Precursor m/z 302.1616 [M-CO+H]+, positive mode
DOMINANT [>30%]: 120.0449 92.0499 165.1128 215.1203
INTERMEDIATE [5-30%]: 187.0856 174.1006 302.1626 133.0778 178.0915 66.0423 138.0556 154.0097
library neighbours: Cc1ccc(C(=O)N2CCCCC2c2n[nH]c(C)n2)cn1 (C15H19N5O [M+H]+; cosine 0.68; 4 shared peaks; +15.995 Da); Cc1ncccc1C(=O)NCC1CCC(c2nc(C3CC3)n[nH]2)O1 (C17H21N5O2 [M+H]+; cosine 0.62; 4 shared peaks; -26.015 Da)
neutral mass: 329.1488
candidate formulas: C9H25ClN7O2P (-1.1 ppm), C16H19N5O3 (+1.4 ppm), C13H23ClF3N3O (+3.2 ppm), C14H16FN9 (-6.2 ppm), C9H24N5O6P (+8.6 ppm); 40 CHNOPSFCl formulas within 10 ppm
formula: C16H19N5O3
precursor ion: C15H20N5O2+
fragments: 187.0856 C11H11N2O+; 174.1006 C10H12N3+; 133.0778 C8H9N2+; 120.0449 C7H6NO+; 92.0499 C6H6N+
smiles: CNC(=O)c1cc(OC2CCN(c3nccc(OC)n3)C2)ccn1
instrument: Bruker timsTOF Pro 2
collision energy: stepped 20/40/60 eV
ccs: 162.1
